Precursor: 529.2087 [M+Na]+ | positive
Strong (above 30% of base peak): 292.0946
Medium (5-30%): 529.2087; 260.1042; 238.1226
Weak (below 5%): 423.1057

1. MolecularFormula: C32H30N2O4
2. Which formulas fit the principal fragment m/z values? 292.0946 C16H15NNaO3+, 260.1042 C16H15NNaO+, 238.1226 C16H16NO+
3. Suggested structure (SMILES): O=C(NC(COC(=O)C(Cc1ccccc1)NC(=O)c1ccccc1)Cc1ccccc1)c1ccccc1
4. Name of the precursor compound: Asperphenamate
5. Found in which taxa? Penicillium spathulatum, Begonia nantoensis, Penicillium megasporum, Penicillium brevicompactum and 1 more
6. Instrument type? Orbitrap ID-X
7. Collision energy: NCE 30%
